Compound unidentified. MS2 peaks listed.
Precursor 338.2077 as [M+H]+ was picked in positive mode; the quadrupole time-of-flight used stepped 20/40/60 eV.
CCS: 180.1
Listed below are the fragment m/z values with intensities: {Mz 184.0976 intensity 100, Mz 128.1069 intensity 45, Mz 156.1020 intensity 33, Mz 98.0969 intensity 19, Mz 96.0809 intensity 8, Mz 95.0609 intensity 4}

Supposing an [M+H]+ ion, M works out to 338.2077 - 1.0073 = 337.2004 Da.
Taking C17H27N3O4 from the 25 candidates at 10 ppm (+0.8 ppm error, RDBE 6).
Assign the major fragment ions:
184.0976 C9H14NO3+, loss of C8H14N2O
156.1020 C8H14NO2+, loss of C9H14N2O2
128.1069 C7H14NO+, loss of C10H14N2O3
98.0969 C6H12N+, loss of C11H16N2O4
96.0809 C6H10N+, loss of C11H18N2O4
On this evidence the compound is 8-[2-(3-methoxy-2-oxoazepan-1-yl)acetyl]-2,8-diazaspiro[4.5]decan-3-one (C17H27N3O4), SMILES COC1CCCCN(CC(=O)N2CCC3(CC2)CNC(=O)C3)C1=O.
Stereochemistry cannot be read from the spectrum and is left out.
